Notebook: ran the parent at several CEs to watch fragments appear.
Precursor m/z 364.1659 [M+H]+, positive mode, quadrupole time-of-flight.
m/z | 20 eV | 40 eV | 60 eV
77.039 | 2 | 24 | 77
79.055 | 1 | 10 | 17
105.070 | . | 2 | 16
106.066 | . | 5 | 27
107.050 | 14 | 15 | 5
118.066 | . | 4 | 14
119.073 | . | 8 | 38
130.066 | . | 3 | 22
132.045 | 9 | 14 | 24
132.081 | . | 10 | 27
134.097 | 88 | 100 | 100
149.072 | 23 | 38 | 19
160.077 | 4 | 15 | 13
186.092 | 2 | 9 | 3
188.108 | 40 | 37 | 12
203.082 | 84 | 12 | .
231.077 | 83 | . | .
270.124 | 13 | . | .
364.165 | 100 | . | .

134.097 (C9H12N+) becomes the base peak at high energy, while 364.165 (C21H22N3O3+) holds that role at low energy.
- Main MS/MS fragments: 270.124 C15H16N3O2+, 231.077 C12H11N2O3+, 203.082 C11H11N2O2+, 188.108 C12H14NO+, 160.077 C10H10NO+, 149.072 C8H9N2O+, 134.097 C9H12N+, 132.081 C9H10N+
- Best-fit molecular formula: C21H21N3O3
- Enter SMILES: CCc1ccc(N2CC(c3nc(COc4ccccc4)no3)CC2=O)cc1
